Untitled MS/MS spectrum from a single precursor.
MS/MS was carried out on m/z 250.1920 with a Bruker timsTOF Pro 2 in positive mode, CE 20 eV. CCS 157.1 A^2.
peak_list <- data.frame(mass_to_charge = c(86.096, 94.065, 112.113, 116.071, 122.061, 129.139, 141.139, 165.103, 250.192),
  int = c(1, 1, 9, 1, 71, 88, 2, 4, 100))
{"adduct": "[M+H]+", "neutral_mass": "249.1841", "precursor_ion": "C14H24N3O+", "fragments": "165.103 C9H13N2O+; 129.139 C7H17N2+; 122.061 C7H8NO+; 112.113 C7H14N+", "formula": "C14H23N3O", "rdbe": "5", "groups": "phenol, tertiary amine, pyridine, piperazine", "smiles": "Cc1ccc(O)c(CN2CCN(C)CC2(C)C)n1"}
